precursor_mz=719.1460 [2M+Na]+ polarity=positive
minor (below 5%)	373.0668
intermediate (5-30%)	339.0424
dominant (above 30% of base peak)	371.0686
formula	C16H16N2O5S
instrument	Bruker timsTOF Pro 2
collision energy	60 eV
ccs	244.6
